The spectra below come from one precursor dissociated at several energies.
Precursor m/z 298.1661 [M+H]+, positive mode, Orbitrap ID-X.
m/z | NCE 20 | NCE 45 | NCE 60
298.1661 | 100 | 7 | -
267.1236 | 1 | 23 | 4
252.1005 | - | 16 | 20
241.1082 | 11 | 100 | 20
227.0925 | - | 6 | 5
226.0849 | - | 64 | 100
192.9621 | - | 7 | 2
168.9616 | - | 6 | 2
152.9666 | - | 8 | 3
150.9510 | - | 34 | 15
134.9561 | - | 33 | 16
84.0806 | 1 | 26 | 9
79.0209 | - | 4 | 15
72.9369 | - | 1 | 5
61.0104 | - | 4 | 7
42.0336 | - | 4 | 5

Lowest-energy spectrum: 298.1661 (C16H20N5O+) on top. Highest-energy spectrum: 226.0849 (C12H10N4O+) on top.
fragments: 267.1236 C15H15N4O+; 252.1005 C14H12N4O+; 241.1082 C13H13N4O+; 226.0849 C12H10N4O+; 84.0806 C5H10N+
formula: C16H19N5O
class: Organic nitrogen compounds > Organonitrogen compounds > Amines
smiles: CN1CCN(c2cc3c(nn2)Oc2ccccc2N3C)CC1
name: Pipofezine
